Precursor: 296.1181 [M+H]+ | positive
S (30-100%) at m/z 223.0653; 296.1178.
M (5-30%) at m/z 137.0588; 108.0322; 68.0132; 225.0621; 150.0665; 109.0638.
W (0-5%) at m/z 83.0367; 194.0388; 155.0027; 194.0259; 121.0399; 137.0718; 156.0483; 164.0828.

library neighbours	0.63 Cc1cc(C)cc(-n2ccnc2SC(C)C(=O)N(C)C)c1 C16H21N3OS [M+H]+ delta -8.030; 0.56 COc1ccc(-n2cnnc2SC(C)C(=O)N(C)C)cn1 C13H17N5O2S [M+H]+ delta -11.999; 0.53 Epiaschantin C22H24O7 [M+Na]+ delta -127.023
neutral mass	295.1103
formula	C12H17N5O2S
fragments	223.0653 C9H11N4OS+; 194.0388 C8H8N3OS+; 68.0132 C3H2NO+
groups	amide; pyrimidine
smiles	CCCc1cc(=O)n2nc(NCC(=O)NCC)sc2n1
instrument	Bruker timsTOF Pro 2
collision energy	stepped 20/40/60 eV
ccs	172.2
